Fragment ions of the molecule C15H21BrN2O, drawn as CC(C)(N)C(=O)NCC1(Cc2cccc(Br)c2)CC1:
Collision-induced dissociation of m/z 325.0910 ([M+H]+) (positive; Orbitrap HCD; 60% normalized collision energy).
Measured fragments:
peakList = [(58.0649, 100, "C3H8N+"), (129.0697, 30, "C10H9+"), (144.0933, 11, "C11H12+"), (168.9649, 13, "C7H6Br+")]
